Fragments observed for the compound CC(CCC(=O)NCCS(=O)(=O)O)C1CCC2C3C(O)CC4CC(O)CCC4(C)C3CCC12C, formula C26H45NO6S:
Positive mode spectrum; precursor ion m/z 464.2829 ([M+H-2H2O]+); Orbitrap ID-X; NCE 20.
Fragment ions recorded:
126.0215 740
149.1320 217
161.1319 337
175.1482 300
189.1630 247
201.1634 617
208.0635 583
215.1790 546
243.2105 164
288.1259 196
321.2574 229
339.2684 484
464.2833 999
